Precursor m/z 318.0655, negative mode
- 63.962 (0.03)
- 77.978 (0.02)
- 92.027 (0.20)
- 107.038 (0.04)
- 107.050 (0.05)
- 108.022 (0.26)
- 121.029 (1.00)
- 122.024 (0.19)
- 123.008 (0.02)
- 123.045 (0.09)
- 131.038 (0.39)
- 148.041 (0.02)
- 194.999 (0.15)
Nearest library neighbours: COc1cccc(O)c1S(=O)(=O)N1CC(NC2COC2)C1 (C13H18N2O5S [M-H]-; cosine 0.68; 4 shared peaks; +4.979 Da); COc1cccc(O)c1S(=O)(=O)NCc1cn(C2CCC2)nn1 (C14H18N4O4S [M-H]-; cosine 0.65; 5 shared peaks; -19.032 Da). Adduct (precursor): [M-H]-. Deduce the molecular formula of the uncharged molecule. C12H17NO7S. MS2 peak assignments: 123.045 C7H7O2-, 121.029 C7H5O2-, 107.050 C7H7O-, 92.027 C6H4O-. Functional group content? carboxylic acid, methoxy, sulfonamide, benzene ring. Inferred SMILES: COCC(NS(=O)(=O)c1ccc(OC)cc1OC)C(=O)O. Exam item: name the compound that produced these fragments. 2-(2,4-dimethoxybenzenesulfonamido)-3-methoxypropanoic acid. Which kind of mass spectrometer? Bruker timsTOF Pro 2. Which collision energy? 60 eV. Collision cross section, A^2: 169.3.
